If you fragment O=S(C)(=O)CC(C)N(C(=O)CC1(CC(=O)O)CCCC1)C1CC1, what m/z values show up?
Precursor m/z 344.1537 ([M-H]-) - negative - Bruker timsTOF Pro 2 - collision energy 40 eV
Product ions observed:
```
MZ = 224.129 h = 0.363 id = C12H18NO3-
MZ = 206.118 h = 0.193 id = C12H16NO2-
MZ = 180.139 h = 1.000 id = C11H18NO-
MZ = 164.107 h = 0.050 id = C10H14NO-
MZ = 162.130 h = 0.044 id = C11H16N-
MZ = 153.129 h = 0.086
MZ = 125.096 h = 0.077 id = C8H13O-
MZ = 123.081 h = 0.362 id = C8H11O-
```
Ion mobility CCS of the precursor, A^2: 201.1
